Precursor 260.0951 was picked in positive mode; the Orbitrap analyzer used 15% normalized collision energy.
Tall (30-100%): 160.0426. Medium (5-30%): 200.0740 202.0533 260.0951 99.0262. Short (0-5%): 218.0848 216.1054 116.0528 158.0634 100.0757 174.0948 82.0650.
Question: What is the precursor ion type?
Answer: [M+H]+
Question: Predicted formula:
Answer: C11H17NO4S
Question: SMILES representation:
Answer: C=CCOC(=O)N1CC(SC(C)=O)CC1CO
